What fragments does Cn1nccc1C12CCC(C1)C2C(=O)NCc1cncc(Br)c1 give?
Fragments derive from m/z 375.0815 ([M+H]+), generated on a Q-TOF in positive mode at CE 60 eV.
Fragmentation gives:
105.057:100[C7H7N+] 147.092:94[C9H11N2+] 145.077:89[C9H9N2+] 132.070:86[C8H8N2+] 132.081:83[C9H10N+]
CCS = 174.5
